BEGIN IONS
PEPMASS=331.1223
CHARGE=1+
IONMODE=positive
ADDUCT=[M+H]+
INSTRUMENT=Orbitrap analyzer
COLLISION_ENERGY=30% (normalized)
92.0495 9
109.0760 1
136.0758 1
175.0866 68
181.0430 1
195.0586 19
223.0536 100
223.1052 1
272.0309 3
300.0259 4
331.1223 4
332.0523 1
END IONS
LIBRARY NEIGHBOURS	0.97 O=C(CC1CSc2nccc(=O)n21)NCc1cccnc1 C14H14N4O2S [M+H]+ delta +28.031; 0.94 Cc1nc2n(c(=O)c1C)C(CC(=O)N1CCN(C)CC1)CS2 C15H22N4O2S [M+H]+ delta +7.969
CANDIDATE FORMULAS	C16H18N4O2S (-0.1 ppm), C14H12F2N8 (-0.8 ppm), C13H22ClF3N2S (+1.8 ppm), C10H24Cl2N6S (-3.0 ppm), C13H19FN4O3S (-3.5 ppm); 31 CHNOPSFCl formulas within 5 ppm
FORMULA	C16H18N4O2S
PRECURSOR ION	C16H19N4O2S+
FRAGMENTS	223.0536 C10H11N2O2S+, 195.0586 C9H11N2OS+, 175.0866 C10H11N2O+, 92.0495 C6H6N+
SMILES	CCc1cc(=O)n2c(n1)SCC2CC(=O)NCc1ccncc1
